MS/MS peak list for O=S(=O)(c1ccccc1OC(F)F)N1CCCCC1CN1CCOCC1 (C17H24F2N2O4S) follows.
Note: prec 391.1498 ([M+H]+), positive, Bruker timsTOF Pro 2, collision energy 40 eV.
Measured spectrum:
100.0765 (77, C5H10NO+), 128.0881 (46), 189.0031 (24), 206.9932 (100, C7H5F2O3S+), 216.0136 (45), 250.0355 (42, C9H10F2NO3S+), 304.0825 (74, C13H16F2NO3S+), 391.1513 (93, C17H25F2N2O4S+)
